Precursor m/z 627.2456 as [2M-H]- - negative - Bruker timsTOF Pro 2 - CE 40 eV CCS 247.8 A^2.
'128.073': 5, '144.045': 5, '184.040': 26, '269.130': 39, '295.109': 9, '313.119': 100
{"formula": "C17H18N2O4", "smiles": "O=C(O)C1CCCCN1C(=O)Cn1ccc(=O)c2ccccc21"}
